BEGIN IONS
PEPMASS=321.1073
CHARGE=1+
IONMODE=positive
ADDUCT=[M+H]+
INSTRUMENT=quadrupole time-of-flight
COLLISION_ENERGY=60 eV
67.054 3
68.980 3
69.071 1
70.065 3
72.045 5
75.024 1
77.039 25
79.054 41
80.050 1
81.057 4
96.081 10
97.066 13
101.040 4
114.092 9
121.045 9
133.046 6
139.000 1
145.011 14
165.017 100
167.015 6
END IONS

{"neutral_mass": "320.0995", "fragments": "165.017 C9H6FS+; 145.011 C9H5S+; 114.092 C6H12NO+; 97.066 C6H9O+; 96.081 C6H10N+; 79.054 C6H7+; 77.039 C6H5+; 72.045 C3H6NO+", "diagnostic_ions": "77.039 = phenyl", "formula": "C16H17FN2O2S", "groups": "urea; benzene ring; thiophene; aryl fluoride", "smiles": "O=C(NCc1cc2cc(F)ccc2s1)NC1CC2CCC1O2"}
